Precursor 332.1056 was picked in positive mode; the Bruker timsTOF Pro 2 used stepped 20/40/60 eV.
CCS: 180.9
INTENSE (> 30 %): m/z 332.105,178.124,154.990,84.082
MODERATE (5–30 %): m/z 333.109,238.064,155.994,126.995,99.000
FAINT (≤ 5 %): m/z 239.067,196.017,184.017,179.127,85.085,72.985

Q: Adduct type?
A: [M+H]+
Q: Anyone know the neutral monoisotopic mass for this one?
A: 331.0975
Q: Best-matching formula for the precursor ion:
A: C18H19ClNO3+
Q: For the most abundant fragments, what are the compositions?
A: 238.064 C12H13ClNO2+; 178.124 C11H16NO+; 154.990 C7H4ClO2+; 99.000 C5H4Cl+; 84.082 C5H10N+
Q: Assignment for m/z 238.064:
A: C12H13ClNO2+
Q: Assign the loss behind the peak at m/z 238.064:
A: C6H6O
Q: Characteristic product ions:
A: 84.082 = tetrahydropyridinium (piperidine type)
Q: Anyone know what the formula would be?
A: C18H18ClNO3
Q: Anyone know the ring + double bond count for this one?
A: 10
Q: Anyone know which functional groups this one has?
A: amide; phenol; benzene ring; piperidine; aryl chloride
Q: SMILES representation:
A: O=C(c1cc(Cl)ccc1O)N1CCC(Oc2ccccc2)CC1
